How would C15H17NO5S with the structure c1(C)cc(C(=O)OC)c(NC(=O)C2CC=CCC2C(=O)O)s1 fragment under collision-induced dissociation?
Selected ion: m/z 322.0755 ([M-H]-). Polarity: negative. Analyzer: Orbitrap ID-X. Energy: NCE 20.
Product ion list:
138.001	91
143.016	3
151.039	31
170.027	100
322.074	3
